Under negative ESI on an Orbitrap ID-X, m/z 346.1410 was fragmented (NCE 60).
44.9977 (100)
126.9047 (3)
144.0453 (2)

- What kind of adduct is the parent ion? [M+HCOO]-
- So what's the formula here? C16H19N3O3
- What's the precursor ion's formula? C17H20N3O5-
- Substructures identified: methoxy, urea, benzene ring, pyridine, morpholine
- Structure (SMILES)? n1c(OC)cc(CNC(=O)N2CCOCC2)c2ccccc12
